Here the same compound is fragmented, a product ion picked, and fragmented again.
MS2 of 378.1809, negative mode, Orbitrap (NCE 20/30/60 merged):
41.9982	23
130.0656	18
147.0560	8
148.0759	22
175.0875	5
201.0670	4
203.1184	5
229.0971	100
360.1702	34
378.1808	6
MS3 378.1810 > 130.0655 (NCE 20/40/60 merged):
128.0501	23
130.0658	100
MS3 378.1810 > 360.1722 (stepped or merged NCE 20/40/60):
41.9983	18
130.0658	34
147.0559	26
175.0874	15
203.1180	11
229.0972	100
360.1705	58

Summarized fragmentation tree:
C22H24N3O3- -(C13H16N2O3)-> C9H8N-
C22H24N3O3- -(H2O)-> C22H22N3O2-
Q: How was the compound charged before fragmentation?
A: [M-H]-
Q: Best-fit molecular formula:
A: C22H25N3O3
Q: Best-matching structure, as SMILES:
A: O=C(NCc1cccc(NC(=O)C2CCC2)c1)NC1c2ccccc2CC1O
Q: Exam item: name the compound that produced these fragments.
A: N-[3-({[(2-hydroxy-2,3-dihydro-1H-inden-1-yl)carbamoyl]amino}methyl)phenyl]cyclobutanecarboxamide
